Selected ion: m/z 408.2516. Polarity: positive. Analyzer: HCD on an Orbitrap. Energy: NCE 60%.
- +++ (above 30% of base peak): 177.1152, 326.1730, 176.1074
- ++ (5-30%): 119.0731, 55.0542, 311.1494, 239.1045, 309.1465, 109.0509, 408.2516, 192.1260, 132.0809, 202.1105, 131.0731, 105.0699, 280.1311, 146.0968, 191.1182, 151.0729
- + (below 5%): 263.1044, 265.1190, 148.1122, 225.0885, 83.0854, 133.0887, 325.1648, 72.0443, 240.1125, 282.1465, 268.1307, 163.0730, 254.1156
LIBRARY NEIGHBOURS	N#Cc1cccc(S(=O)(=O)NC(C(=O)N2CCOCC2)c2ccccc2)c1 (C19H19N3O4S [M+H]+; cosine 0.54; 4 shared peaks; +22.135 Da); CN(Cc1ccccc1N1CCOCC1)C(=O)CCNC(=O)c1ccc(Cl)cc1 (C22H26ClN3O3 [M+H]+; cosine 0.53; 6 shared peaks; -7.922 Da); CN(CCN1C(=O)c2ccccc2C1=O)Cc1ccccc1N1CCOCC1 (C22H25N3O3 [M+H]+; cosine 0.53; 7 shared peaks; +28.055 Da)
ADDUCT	[M+H]+
FORMULA	C22H29N7O
PRECURSOR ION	C22H30N7O+
SMILES	Cc1cc(N2CCOCC2)ccc1Nc1nc(NC2CCCCC2)c2[nH]cnc2n1
